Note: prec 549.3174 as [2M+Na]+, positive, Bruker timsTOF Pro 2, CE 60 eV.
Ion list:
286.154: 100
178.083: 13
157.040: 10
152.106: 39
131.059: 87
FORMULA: C14H21N3O2
FRAGMENTS: 286.154 C14H21N3NaO2+; 178.083 C8H13NNaO2+; 131.059 C6H8N2Na+
RDBE: 6
SMILES: COC1CCCCC1NC(=O)NCc1ccccn1
